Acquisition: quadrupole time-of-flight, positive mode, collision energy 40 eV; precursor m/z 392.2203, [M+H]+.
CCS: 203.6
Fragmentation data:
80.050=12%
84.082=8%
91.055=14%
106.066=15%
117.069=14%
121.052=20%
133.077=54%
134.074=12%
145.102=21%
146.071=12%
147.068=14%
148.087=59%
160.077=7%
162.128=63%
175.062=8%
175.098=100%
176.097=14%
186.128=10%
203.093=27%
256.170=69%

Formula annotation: C21H25N7O. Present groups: amide, benzene ring, piperidine. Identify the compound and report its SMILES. O=C(C1CCN(c2cncc3nnnn23)CC1)N1CCC(c2ccccc2)CC1. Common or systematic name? 4-(4-phenylpiperidine-1-carbonyl)-1-{[1,2,3,4]tetrazolo[1,5-a]pyrazin-5-yl}piperidine.
